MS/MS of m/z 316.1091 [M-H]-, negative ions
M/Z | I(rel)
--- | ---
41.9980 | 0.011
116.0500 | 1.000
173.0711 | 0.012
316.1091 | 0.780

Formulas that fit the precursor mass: C19H15N3O2 (-0.2 ppm), C16H16FN3O3 (-3.8 ppm), C8H18ClF2N7O2 (-4.7 ppm); 26 CHNOPSFCl formulas within 5 ppm. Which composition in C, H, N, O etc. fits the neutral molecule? C19H15N3O2. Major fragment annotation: 116.0500 C8H6N-. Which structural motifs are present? amide, benzene ring, pyridine, indole, furan. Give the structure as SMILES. O=C(NCc1ccc(-c2ccoc2)nc1)c1c[nH]c2ccccc12. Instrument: Orbitrap ID-X. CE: NCE 20/45/60 merged.
